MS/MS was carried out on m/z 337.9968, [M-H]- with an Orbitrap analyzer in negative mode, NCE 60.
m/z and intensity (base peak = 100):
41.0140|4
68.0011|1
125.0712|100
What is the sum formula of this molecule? C13H14BrN3OS
What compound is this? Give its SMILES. CC(C)CC(=O)Nc1nc(-c2ccc(Br)cc2)ns1
